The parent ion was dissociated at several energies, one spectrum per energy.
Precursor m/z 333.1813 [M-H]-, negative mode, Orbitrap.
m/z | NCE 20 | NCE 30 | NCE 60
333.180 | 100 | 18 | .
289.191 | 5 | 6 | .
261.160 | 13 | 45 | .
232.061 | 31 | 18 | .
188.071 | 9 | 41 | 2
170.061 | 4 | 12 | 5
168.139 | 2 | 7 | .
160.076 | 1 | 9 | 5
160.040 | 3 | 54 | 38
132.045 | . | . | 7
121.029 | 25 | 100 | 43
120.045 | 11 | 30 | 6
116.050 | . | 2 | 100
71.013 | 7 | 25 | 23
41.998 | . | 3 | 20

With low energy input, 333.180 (C18H25N2O4-) is the prominent product ion; with high energy input, 116.050 (C8H6N-) is.
1. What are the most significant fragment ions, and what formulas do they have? 261.160 C15H21N2O2-, 232.061 C12H10NO4-, 188.071 C11H10NO2-, 170.061 C11H8NO-, 160.040 C9H6NO2-, 120.045 C7H6NO-, 116.050 C8H6N-, 71.013 C3H3O2-
2. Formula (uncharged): C18H26N2O4
3. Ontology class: Organic acids and derivatives > Carboxylic acids and derivatives > Amino acids, peptides, and analogues
4. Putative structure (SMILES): C(CC)N(CCC)C(=O)C(CCC(=O)O)NC(=O)c1ccccc1
5. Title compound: proglumide
